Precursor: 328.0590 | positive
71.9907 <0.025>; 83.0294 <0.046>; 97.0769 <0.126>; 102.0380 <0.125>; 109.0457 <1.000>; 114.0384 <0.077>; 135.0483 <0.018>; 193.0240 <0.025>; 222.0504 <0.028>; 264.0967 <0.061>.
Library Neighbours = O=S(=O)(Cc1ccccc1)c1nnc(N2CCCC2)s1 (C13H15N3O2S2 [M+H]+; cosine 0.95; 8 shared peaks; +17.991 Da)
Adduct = [M+H]+
Formula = C13H14FN3O2S2
Smiles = O=S(=O)(Cc1cccc(F)c1)c1nnc(N2CCCC2)s1
Instrument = Bruker timsTOF Pro 2
Collision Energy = 40 eV
Ccs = 168.6
